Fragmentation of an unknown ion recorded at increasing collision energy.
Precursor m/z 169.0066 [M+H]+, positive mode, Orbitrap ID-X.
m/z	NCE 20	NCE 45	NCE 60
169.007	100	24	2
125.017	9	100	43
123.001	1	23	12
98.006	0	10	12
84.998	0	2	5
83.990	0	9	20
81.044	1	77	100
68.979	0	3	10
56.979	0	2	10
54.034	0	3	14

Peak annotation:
125.017 C5H5N2S+; 123.001 C5H3N2S+
Elemental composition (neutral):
C6H4N2O2S
SMILES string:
n1ccn2cc(C(=O)O)sc12
Name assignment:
IMIDAZO[2,1-B]THIAZOLE-2-CARBOXYLIC ACID
